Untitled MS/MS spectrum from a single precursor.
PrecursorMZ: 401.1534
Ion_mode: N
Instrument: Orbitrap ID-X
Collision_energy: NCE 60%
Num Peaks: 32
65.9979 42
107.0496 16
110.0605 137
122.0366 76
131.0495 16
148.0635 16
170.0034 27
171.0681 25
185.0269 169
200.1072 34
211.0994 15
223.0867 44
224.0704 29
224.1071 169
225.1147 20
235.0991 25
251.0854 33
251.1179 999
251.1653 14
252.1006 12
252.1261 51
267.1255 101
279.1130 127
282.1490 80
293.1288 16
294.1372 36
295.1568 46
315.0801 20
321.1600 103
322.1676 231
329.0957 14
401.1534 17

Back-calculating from [M-H]-, 401.1534 + 1.0073 yields a neutral mass of 402.1607 Da.
Got 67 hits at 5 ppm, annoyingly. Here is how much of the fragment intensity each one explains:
C11H24F2N8O4S -0.6 ppm, 94%
C21H26N2O4S -1.6 ppm, 99%
C14H23FN8O3S +2.2 ppm, 97%
C13H28ClFN6O3S -2.3 ppm, 89%
C10H22F3N10O2P -2.5 ppm, 92%
Result: C21H26N2O4S (-1.6 ppm, RDBE 10). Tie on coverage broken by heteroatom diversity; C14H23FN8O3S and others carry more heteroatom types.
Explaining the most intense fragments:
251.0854 C12H15N2O2S-, loss of C9H10O2
200.1072 C13H14NO-, loss of C8H11NO3S
185.0269 C8H9O3S-, loss of C13H16N2O
110.0605 C6H8NO-, loss of C15H17NO3S
Likely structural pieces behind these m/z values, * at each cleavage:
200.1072 *c1ccc2c(c1)CCCN2C(=O)C(C)C
185.0269 *S(=O)(=O)c1ccc(OC)c(C)c1
110.0605 *CCN(*)C(=O)C(C)C
The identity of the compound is COc1ccc(S(=O)(=O)Nc2ccc3c(c2)CCCN3C(=O)C(C)C)cc1C, formula C21H26N2O4S.
